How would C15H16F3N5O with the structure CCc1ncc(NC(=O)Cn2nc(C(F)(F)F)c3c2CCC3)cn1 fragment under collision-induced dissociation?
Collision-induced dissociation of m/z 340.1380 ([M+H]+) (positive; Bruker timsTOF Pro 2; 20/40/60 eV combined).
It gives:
m/z (Th)	Relative intensity	assignment
109.077	6
136.088	30
148.039	2
150.067	7	C7H8N3O+
169.058	3
171.074	3
189.064	24	C8H8F3N2+
300.126	3	C15H15FN5O+
320.133	15	C15H16F2N5O+
340.140	100	C15H17F3N5O+
